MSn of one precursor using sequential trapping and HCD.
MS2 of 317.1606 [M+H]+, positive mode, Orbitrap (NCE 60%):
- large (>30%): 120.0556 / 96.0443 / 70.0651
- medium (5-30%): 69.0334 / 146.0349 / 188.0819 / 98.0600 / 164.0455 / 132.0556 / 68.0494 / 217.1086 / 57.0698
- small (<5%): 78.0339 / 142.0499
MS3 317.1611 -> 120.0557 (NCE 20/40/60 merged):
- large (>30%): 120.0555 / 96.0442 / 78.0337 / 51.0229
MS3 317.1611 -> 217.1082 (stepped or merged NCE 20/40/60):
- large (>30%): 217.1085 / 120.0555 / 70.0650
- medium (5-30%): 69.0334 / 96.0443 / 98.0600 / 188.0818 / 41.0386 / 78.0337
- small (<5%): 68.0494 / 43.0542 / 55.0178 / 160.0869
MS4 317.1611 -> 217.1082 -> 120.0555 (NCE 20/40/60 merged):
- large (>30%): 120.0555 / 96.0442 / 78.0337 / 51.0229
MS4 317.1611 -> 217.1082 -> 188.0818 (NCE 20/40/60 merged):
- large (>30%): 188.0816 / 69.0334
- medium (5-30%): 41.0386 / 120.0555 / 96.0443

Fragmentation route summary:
C16H21N4O3+ -(C10H15NO3)-> C6H6N3+
C16H21N4O3+ -(C5H8O2)-> C11H13N4O+ -(C5H7NO)-> C6H6N3+
C16H21N4O3+ -(C5H8O2)-> C11H13N4O+ -(CH3N)-> C10H10N3O+
1. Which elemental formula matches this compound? C16H20N4O3
2. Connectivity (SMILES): CC(C)(C)OC(=O)N1CCC(c2nc(-c3ccccn3)no2)C1
